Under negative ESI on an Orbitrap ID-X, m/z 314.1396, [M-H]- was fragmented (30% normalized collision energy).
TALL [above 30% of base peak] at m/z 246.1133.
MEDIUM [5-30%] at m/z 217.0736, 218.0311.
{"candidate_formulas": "C18H21NO4 (-0.6 ppm), C11H21N7O2S (-2.8 ppm), C13H21F4NO3 (+3.6 ppm); 19 CHNOPSFCl formulas within 5 ppm", "formula": "C18H21NO4", "groups": "amide, alcohol, benzene ring, furan", "smiles": "CCOc1ccc(C(=O)NCC(O)(c2ccco2)C2CC2)cc1"}
